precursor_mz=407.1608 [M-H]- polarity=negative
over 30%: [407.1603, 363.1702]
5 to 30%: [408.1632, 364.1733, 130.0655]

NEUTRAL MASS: 408.1685
CANDIDATE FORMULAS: C23H24N2O5 (-1.1 ppm), C25H26FO2P (+6.4 ppm), C18H30FO7P (-7.9 ppm), C21H26ClF5 (+9.2 ppm), C14H29FO12 (+9.2 ppm); 146 CHNOPSFCl formulas within 10 ppm
FORMULA: C23H24N2O5
SMILES: COc1cc2c(cc1OC)C(CC(=O)O)N(C(=O)c1cc3ccccc3n1C)CC2
INSTRUMENT: Bruker timsTOF Pro 2
COLLISION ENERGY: 20 eV
CCS: 206.5
